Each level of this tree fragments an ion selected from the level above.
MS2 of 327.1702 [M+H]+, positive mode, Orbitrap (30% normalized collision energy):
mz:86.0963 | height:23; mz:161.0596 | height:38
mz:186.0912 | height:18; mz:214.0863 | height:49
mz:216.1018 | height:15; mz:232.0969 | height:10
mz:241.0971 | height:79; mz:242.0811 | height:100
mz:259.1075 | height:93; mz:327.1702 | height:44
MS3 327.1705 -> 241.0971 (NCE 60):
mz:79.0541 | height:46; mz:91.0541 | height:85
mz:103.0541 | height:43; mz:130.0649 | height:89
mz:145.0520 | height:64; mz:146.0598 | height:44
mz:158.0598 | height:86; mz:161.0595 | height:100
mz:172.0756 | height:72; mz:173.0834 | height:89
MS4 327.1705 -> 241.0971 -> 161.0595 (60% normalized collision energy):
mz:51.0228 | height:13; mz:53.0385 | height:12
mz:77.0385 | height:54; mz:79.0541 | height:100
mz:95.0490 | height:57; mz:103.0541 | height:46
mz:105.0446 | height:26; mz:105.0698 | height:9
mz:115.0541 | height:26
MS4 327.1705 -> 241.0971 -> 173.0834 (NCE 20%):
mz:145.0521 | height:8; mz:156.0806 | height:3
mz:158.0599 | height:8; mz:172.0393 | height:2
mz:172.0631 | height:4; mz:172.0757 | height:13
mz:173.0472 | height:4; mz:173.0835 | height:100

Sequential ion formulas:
C19H23N2O3+ -(C5H10O)-> C14H13N2O2+ -(C3H2NO)-> C11H11NO+
What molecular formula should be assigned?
C19H22N2O3
Which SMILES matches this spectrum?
CC1Cc2cc(-c3cc(CC(=O)NC4CCCC4)no3)ccc2O1
State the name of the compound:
N-cyclopentyl-2-(5-(2-methyl-2,3-dihydrobenzofuran-5-yl)isoxazol-3-yl)acetamide
